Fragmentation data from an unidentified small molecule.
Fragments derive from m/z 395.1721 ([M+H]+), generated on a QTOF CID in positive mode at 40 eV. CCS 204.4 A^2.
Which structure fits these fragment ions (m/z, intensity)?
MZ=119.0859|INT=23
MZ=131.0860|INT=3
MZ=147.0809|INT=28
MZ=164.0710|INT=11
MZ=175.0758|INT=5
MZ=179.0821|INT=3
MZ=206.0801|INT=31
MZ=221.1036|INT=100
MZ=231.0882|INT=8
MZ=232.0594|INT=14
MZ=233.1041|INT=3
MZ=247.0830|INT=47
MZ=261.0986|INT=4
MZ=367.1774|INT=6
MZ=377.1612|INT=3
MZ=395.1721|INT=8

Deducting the [M+H]+ adduct from the precursor gives 395.1721 - 1.0073 = 394.1648 Da.
Against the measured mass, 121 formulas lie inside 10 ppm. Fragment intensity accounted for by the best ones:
C14H22N10O2S +0.1 ppm, 100%
C18H23FN4O5 -1.1 ppm, 99%
C21H22N4O4 +1.8 ppm, 100%
C11H20F2N10O4 +2.8 ppm, 96%
C18H26ClF3N2O2 +3.4 ppm, 98%
Coverage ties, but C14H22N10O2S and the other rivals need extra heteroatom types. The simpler C21H22N4O4 is right (+1.8 ppm; RDBE 13).
Proposed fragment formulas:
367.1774 C20H23N4O3+, loss of carbon monoxide (CO)
247.0830 C11H11N4O3+, loss of C10H12O
231.0882 C11H11N4O2+, loss of C10H12O2
221.1036 C10H13N4O2+, loss of C11H10O2
175.0758 C11H11O2+, loss of C10H12N4O2
147.0809 C10H11O+, loss of C11H12N4O3
119.0859 C9H11+, loss of C12H12N4O4
Parts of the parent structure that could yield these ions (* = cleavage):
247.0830 *C(=O)Nc1nnc(-c2ccc(OC)cc2OC)[nH]1
221.1036 *Nc1nnc(-c2ccc(OC)cc2OC)[nH]1
175.0758 *C(=O)C1Cc2cc(C)c(C)cc2O1
147.0809 *C1Cc2cc(C)c(C)cc2O1
In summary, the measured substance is COc1ccc(-c2nnc(NC(=O)C3Cc4cc(C)c(C)cc4O3)[nH]2)c(OC)c1, of composition C21H22N4O4.
